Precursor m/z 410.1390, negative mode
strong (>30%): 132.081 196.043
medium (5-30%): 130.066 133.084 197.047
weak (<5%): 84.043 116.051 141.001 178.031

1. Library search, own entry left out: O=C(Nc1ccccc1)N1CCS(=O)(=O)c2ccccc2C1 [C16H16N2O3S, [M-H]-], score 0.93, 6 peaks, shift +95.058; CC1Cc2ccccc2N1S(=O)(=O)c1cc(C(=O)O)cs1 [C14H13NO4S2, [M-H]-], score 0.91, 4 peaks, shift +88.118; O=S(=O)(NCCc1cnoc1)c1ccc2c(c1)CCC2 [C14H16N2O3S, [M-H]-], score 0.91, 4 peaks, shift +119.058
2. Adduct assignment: [M+HCOO]-
3. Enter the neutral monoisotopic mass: 365.1409
4. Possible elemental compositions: C17H23N3O4S (-0.4 ppm), C14H25Cl2N5O2 (+6.2 ppm), C10H23ClF3N7S (+8.7 ppm); 80 CHNOPSFCl formulas within 10 ppm
5. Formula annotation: C17H23N3O4S
6. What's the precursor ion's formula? C18H24N3O6S-
7. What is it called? 1,1-dioxo-N-[1-(2-oxopyrrolidin-1-yl)propan-2-yl]-2,3,4,5-tetrahydro-1lambda6,4-benzothiazepine-4-carboxamide
8. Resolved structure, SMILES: CC(CN1CCCC1=O)NC(=O)N1CCS(=O)(=O)c2ccccc2C1
9. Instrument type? Bruker timsTOF Pro 2
10. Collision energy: 40 eV
11. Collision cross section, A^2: 189.7
